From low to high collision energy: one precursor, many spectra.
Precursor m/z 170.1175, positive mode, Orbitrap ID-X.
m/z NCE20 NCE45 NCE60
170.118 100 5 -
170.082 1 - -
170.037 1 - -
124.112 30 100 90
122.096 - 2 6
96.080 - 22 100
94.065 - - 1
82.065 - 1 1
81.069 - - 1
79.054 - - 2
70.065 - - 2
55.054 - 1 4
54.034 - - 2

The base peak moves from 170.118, C9H16NO2+, at the lowest energy to 96.080, C6H10N+, at the highest.
1. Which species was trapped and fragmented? [M+H]+
2. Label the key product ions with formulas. 124.112 C8H14N+, 96.080 C6H10N+
3. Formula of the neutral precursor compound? C9H15NO2
4. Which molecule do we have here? Octahydroindolizine-5-carboxylic acid
5. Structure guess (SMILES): O=C(O)C1CCCC2CCCN21
